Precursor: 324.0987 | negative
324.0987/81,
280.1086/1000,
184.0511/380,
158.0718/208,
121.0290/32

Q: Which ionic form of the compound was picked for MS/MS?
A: [M-H]-
Q: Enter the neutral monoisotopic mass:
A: 325.1063
Q: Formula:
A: C17H15N3O4
Q: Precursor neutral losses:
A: CO2 (carbon dioxide) to 280.1086
Q: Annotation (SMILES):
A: Cc1ccc(CC(=O)Nc2cccc(-n3ccc(C(=O)O)n3)c2)o1
Q: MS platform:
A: Orbitrap ID-X
Q: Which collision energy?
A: NCE 20
